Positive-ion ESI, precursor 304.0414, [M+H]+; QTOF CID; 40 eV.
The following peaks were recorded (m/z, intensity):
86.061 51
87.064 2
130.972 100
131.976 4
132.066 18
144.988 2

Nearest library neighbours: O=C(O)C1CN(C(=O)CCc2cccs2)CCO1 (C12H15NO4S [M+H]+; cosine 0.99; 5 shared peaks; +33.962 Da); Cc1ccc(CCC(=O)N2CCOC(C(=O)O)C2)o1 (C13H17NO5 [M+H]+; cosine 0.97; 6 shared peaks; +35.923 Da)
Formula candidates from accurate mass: C9H8F2N5O3P (+2.8 ppm), C12H14ClNO4S (+3.0 ppm), C10H5N7O5 (-3.6 ppm), C12H7FN5O2P (+6.5 ppm), C9H12ClF2NO6 (+6.6 ppm); 61 CHNOPSFCl formulas within 10 ppm
Identify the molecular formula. C12H14ClNO4S
Annotate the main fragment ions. 132.066 C5H10NO3+; 130.972 C5H4ClS+; 86.061 C4H8NO+
Connectivity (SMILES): c1cc(Cl)sc1CCC(=O)N1CCOCC1C(=O)O
